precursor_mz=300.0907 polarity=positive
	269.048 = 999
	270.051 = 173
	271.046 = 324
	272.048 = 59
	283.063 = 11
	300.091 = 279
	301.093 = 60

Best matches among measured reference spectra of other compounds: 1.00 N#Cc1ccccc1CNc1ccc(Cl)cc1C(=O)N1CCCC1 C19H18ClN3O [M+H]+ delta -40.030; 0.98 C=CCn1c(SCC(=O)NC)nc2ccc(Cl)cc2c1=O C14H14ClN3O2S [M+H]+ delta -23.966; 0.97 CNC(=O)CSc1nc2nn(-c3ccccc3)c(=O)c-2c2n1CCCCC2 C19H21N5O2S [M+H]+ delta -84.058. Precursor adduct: [M+H]+. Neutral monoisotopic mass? 299.0825. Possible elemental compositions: C14H13N5OS (-2.2 ppm), C13H17NO5S (+2.3 ppm), C16H14ClN3O (+3.0 ppm), C11H14ClF4N3 (+7.3 ppm); 37 CHNOPSFCl formulas within 10 ppm. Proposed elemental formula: C16H14ClN3O. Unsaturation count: 11. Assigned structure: CNC(=O)c1cc(Cl)ccc1NCc1ccccc1C#N. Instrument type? Bruker timsTOF Pro 2. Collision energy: 20 eV. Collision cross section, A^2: 166.9.
